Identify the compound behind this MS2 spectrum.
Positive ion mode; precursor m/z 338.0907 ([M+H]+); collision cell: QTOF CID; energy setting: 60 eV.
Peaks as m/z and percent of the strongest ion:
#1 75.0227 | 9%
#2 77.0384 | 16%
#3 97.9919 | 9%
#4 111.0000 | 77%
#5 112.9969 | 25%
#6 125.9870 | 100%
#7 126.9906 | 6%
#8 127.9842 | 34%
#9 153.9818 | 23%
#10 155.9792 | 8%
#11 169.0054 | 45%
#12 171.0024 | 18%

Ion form [M+H]+; neutral M computed as 338.0907 - 1.0073 = 337.0834.
Formula: C15H16ClN3O4, +1.5 ppm, RDBE 9 (one of 84 candidates at 10 ppm).
Fragment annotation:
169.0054 C8H6ClO2+, loss of C7H11N3O2
111.0000 C6H4Cl+, loss of C9H13N3O4
97.9919 C5H3Cl+, loss of C10H14N3O4
77.0384 C6H5+, loss of C9H12ClN3O4; phenyl
75.0227 C6H3+, loss of C9H14ClN3O4
These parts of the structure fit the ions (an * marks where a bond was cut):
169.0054 *C(=O)c1cc(Cl)ccc1OC
111.0000 *c1ccc(Cl)cc1*
Taken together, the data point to COc1ccc(Cl)cc1C(=O)N1CC(O)CC1c1nc(C)no1 (C15H16ClN3O4).
